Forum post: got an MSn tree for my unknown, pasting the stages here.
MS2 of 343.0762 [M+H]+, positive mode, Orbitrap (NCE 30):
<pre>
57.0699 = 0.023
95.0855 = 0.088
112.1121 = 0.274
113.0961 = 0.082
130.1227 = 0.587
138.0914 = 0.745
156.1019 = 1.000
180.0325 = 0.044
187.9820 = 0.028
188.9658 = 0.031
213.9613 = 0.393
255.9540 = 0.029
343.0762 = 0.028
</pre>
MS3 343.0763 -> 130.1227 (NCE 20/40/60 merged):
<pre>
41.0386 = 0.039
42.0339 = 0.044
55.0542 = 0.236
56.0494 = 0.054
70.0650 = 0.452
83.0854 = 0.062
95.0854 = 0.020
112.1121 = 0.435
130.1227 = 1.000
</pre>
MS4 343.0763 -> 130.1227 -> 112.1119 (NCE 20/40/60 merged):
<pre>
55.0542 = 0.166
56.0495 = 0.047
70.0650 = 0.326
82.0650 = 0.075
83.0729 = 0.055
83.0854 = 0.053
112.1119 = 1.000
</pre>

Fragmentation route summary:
C13H20BrN4O2+ -(C6H4BrN3O)-> C7H16NO+ -(H2O)-> C7H14N+
{"formula": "C13H19BrN4O2", "smiles": "CC1(C)CN(C(=O)NCc2ncc(Br)cn2)CCC1O"}
